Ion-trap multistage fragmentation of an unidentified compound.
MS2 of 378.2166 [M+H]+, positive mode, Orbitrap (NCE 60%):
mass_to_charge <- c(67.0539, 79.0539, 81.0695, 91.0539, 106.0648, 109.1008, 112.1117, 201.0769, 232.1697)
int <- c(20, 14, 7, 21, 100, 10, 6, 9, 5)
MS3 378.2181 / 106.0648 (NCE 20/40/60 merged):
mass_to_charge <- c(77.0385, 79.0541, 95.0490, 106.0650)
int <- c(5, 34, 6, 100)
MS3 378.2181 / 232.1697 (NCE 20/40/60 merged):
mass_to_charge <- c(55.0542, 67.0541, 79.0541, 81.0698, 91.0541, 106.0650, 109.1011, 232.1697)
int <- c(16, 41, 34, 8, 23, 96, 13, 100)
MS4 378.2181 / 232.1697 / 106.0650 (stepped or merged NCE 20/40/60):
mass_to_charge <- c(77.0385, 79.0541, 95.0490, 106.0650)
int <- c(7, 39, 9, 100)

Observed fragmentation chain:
C23H28N3O2+, minus C16H20N2O2 gives C7H8N+
C23H28N3O2+, minus C8H6N2O gives C15H22NO+, minus C8H14O gives C7H8N+
Q: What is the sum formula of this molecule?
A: C23H27N3O2
Q: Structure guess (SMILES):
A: c1cccc2c1ncn2C(C(=O)NC1CCCCCC1CO)c1ccccc1
